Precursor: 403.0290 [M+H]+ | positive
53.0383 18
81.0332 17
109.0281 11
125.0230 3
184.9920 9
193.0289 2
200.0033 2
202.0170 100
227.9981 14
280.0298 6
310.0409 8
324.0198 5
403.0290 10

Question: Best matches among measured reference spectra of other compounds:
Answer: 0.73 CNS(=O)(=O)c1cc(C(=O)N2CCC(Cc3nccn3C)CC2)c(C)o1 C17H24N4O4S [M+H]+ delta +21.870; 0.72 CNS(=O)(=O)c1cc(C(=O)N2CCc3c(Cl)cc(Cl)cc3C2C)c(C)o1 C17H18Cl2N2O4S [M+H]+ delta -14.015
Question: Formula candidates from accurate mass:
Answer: C10H11F5O11 (-1.1 ppm), C16H16Cl2N2O4S (+2.3 ppm), C22H8ClFN2O3 (+2.4 ppm), C11H22Cl2FO6PS (-4.6 ppm); 135 CHNOPSFCl formulas within 5 ppm
Question: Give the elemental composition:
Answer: C16H16Cl2N2O4S
Question: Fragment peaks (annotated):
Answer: 310.0409 C15H14Cl2NO2+, 280.0298 C14H12Cl2NO+, 227.9981 C10H8Cl2NO+, 202.0170 C7H8NO4S+, 184.9920 C9H7Cl2+, 109.0281 C6H5O2+, 81.0332 C5H5O+, 53.0383 C4H5+
Question: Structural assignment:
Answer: CNS(=O)(=O)c1cc(C(=O)N2CCc3c(Cl)cc(Cl)cc3C2)c(C)o1
Question: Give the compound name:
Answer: 4-(5,7-dichloro-1,2,3,4-tetrahydroisoquinoline-2-carbonyl)-N,5-dimethylfuran-2-sulfonamide
Question: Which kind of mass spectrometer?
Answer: Orbitrap ID-X
Question: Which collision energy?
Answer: 30% (normalized)
